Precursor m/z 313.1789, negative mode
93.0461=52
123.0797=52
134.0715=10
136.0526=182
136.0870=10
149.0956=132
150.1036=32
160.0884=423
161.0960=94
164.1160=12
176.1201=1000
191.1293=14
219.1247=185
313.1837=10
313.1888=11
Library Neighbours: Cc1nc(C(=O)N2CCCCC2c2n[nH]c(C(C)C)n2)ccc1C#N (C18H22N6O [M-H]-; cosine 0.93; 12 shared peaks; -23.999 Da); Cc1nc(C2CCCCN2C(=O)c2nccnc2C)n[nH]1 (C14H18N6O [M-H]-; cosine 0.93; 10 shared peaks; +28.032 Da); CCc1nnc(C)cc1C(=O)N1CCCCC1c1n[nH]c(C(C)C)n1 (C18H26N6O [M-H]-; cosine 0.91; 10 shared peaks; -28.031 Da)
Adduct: [M-H]-
Formula: C16H22N6O
Name: 2-methyl-3-{2-[5-(propan-2-yl)-1H-1,2,4-triazol-3-yl]piperidine-1-carbonyl}pyrazine
Smiles: Cc1nccnc1C(=O)N1CCCCC1c1n[nH]c(C(C)C)n1
Instrument: Bruker timsTOF Pro 2
Collision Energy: 40 eV
Ccs: 177.1
